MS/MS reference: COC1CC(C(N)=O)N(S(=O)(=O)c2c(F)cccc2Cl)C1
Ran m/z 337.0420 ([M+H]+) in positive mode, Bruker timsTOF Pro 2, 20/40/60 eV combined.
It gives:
108.984:8[C6H2Cl+] 116.990:8 128.991:31[C6H3ClF+] 144.986:22 156.997:8 192.953:37[C6H3ClFO2S+] 259.995:19[C10H8ClFNO2S+] 292.021:100[C11H12ClFNO3S+] 337.043:3[C12H15ClFN2O4S+]
